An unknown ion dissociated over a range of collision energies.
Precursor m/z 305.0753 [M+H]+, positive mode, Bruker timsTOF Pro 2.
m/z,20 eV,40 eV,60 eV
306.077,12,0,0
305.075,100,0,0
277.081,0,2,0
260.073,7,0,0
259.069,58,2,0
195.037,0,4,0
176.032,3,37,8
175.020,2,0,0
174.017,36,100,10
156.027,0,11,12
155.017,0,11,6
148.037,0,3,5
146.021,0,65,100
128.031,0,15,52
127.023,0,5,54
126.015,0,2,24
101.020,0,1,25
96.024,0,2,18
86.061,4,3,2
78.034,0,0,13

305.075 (C12H12F3N2O4+) dominates at low energy and 146.021 (C6H3F3N+) at high energy.
- Top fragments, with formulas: 259.069 C11H10F3N2O2+; 176.032 C7H5F3NO+; 174.017 C7H3F3NO+; 155.017 C7H3F2NO+; 146.021 C6H3F3N+; 128.031 C6H4F2N+; 127.023 C6H3F2N+; 126.015 C6H2F2N+
- Which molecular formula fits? C12H11F3N2O4
- Which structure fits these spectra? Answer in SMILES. C1CN(C(=O)c2ccc(C(F)(F)F)nc2)CC(C(=O)O)O1
- Molecule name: 4-[6-(trifluoromethyl)pyridine-3-carbonyl]morpholine-2-carboxylic acid
